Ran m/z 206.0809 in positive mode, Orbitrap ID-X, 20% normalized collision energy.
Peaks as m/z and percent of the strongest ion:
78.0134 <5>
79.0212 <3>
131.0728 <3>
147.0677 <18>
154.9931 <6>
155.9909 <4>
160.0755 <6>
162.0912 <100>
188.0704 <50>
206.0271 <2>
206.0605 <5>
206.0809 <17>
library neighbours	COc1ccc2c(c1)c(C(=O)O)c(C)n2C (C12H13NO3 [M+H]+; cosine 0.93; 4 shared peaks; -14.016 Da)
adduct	[M+H]+
neutral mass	205.0739
candidate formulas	C9H13F2NS (-0.3 ppm), C11H11NO3 (-1.3 ppm), C6H12ClN5O (+2.9 ppm), C5H12N5O2P (+3.7 ppm)
formula	C11H11NO3
precursor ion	C11H12NO3+
rdbe	7
groups	carboxylic acid; methoxy; benzene ring; indole
smiles	[nH]1c(C)c(C(=O)O)c2cc(OC)ccc12
name	5-Methoxy-2-methyl-1H-indole-3-carboxylic acid
